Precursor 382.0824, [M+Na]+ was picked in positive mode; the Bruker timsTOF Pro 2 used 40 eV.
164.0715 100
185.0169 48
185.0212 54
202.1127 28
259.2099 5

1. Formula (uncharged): C19H18ClNO4
2. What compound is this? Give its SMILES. O=C1C2C3C=CC(CC3)C2C(=O)N1Cc1cc2c(cc1Cl)OCCO2
